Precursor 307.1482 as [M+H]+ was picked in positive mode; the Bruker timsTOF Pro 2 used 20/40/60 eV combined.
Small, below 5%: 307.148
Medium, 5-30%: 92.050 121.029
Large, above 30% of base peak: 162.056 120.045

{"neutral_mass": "306.1402", "formula": "C16H22N2O2S", "smiles": "CCSC1CCCC1NC(=O)c1ccc(NC(C)=O)cc1"}
